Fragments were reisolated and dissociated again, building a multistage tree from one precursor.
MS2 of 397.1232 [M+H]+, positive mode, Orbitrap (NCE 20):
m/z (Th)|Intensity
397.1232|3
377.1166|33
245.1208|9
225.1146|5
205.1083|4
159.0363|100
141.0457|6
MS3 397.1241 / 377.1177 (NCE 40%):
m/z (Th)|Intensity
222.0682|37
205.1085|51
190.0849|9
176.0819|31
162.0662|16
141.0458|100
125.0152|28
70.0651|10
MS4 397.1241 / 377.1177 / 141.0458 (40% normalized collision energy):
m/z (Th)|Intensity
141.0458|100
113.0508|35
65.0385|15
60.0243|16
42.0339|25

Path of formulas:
C18H20ClF2N4O2+, minus FH gives C18H19ClFN4O2+, minus C12H13ClN2O gives C6H6FN2O+
formula	C18H19ClF2N4O2
smiles	Cn1cc(C(=O)N2CCN(C(=O)Cc3ccc(Cl)cc3)CC2)c(C(F)F)n1
